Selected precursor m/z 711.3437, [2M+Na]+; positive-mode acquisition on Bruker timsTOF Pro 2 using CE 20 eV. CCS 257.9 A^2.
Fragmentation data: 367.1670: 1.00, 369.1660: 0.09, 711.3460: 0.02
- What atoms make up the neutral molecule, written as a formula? C16H28N2O4S
- Precursor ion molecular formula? C32H56N4NaO8S2+
